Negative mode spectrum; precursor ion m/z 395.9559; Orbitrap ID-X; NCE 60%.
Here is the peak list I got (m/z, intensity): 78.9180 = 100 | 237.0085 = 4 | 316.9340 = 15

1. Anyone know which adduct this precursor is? [M-H]-
2. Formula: C15H10BrClFN3O2
3. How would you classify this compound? Benzenoids > Benzene and substituted derivatives > Benzoic acids and derivatives
4. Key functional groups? carboxylic acid, aniline nitrogen, benzene ring, imidazole, aryl fluoride, aryl chloride, aryl bromide
5. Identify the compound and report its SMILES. Cn1cnc2c(F)c(Nc3ccc(Br)cc3Cl)c(C(=O)O)cc21
